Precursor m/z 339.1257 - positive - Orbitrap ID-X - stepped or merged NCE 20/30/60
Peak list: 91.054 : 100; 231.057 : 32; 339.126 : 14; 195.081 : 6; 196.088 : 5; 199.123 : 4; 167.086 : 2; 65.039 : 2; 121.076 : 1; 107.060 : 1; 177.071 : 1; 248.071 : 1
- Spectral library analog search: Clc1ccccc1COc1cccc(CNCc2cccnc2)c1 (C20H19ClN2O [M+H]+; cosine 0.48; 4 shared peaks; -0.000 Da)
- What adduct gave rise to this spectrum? [M+H]+
- Formulas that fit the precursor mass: C20H19ClN2O (-0.5 ppm), C13H18F4N4S (-1.2 ppm), C10H16F6N4O2 (+2.0 ppm), C17H20ClFN2O2 (-3.9 ppm); 36 CHNOPSFCl formulas within 5 ppm
- Molecular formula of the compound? C20H19ClN2O
- Fragment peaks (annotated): 231.057 C14H12ClO+, 195.081 C14H11O+, 91.054 C7H7+
- Molecular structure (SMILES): Clc1ccc(OCc2ccccc2)c(CNCc2ccncc2)c1
